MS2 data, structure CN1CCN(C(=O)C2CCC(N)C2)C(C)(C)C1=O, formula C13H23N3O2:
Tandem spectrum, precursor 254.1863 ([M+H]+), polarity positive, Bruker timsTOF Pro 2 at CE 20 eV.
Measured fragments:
254.186 57
143.118 100
115.124 15
113.073 4
112.076 56
86.061 9
84.080 4
Collision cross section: 162.4
